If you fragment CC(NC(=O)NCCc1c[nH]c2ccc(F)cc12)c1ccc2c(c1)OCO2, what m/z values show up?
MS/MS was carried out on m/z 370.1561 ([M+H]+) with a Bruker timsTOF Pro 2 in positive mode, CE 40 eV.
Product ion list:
large (30-100%):
149.060,162.072
medium (5-30%):
119.049,91.055
CCS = 181.1
